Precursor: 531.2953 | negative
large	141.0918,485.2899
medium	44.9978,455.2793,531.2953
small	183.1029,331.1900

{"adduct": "[M+HCOO]-", "formula": "C29H42O6", "neutral_losses": "CH2O2 (formic acid from the adduct) to 485.2899", "class": "Lipids and lipid-like molecules > Steroids and steroid derivatives > Pregnane steroids", "groups": "ester; ketone; alcohol; steroid-type tetracycle", "name": "Hydrocortisone cypionate", "smiles": "CC12CCC(=O)C=C1CCC1C2C(O)CC2(C)C1CCC2(O)C(=O)COC(=O)CCC1CCCC1", "instrument": "Orbitrap ID-X", "collision_energy": "NCE 15"}
